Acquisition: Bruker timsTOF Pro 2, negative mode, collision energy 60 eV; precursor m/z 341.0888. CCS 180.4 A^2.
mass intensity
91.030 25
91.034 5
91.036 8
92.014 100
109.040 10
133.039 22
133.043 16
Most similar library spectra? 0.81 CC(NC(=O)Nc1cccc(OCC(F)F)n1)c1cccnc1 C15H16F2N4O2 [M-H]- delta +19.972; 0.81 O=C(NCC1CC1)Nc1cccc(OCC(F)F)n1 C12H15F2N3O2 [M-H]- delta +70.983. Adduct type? [M-H]-. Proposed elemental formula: C14H16F2N4O2S. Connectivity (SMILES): C(Oc1cccc(NC(=O)NCC(C)c2nccs2)n1)C(F)F.
